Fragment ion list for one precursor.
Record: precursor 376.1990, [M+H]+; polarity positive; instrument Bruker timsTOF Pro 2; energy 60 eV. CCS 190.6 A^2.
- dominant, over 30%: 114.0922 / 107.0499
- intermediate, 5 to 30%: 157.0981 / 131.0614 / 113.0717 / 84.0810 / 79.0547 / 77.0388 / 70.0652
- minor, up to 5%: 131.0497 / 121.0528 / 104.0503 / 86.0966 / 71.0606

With [M+H]+ as the ion type, we get M = 376.1990 - 1.0073 = 375.1917.
How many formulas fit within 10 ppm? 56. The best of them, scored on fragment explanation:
C18H25N5O4 +2.8 ppm, 100%
C12H26N9O3P +5.6 ppm, 100%
C13H23F2N9O2 -6.8 ppm, 100%
Tie-break: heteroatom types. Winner C18H25N5O4 (+2.8 ppm, RDBE 9); runner-up C12H26N9O3P needs more element kinds.
Annotated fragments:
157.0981 C7H13N2O2+, loss of C11H13N3O2
114.0922 C6H12NO+, loss of C12H14N4O3
107.0499 C7H7O+, loss of C11H19N5O3
84.0810 C5H10N+, loss of C13H16N4O4
79.0547 C6H7+, loss of C12H19N5O4
77.0388 C6H5+, loss of C12H21N5O4; phenyl
70.0652 C4H8N+, loss of C14H18N4O4
Substructure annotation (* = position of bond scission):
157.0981 *C(=O)NCCN1CCOCC1
114.0922 *CCN1CCOCC1
107.0499 *c1ccccc1OC
79.0547 *c1ccccc1*
The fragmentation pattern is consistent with C(NC(=O)NCCN1CCOCC1)(c1noc(C)n1)c1ccccc1OC, formula C18H25N5O4.
